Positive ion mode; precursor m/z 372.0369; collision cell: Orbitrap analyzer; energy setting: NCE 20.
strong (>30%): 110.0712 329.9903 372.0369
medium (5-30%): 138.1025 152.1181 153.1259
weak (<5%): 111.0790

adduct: [M+H]+
formula: C14H18BrN3O2S
fragments: 329.9903 C11H13BrN3O2S+, 153.1259 C8H15N3+, 152.1181 C8H14N3+, 138.1025 C7H12N3+, 110.0712 C5H8N3+
neutral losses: C3H6 (propene) to 329.9903
smiles: O=S(=O)(Nc1c(C)nn(C(C)C)c1C)c1ccc(Br)cc1
